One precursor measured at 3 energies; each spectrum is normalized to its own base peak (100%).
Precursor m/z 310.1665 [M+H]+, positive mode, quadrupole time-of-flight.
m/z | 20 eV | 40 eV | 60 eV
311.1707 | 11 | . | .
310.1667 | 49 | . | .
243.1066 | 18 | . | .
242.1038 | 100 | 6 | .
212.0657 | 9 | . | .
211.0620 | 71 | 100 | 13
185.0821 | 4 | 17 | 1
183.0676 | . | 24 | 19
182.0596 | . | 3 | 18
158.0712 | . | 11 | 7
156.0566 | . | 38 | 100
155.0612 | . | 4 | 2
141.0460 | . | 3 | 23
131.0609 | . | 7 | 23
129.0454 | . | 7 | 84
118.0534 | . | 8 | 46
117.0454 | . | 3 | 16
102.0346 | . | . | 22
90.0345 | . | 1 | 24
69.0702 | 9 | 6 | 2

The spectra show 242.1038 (C12H12N5O+) as the strongest signal at low energy, with 156.0566 (C9H6N3+) taking its place at high energy.
- Major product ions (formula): 242.1038 C12H12N5O+, 211.0620 C11H7N4O+, 185.0821 C10H9N4+, 183.0676 C10H7N4+, 158.0712 C9H8N3+, 156.0566 C9H6N3+, 141.0460 C9H5N2+, 102.0346 C7H4N+
- What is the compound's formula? C17H19N5O
- Identity: 4-(5-amino-4-cyano-1H-pyrazol-1-yl)-N-(1-cyclopropylethyl)-N-methylbenzamide
- What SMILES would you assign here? CC(C1CC1)N(C)C(=O)c1ccc(-n2ncc(C#N)c2N)cc1
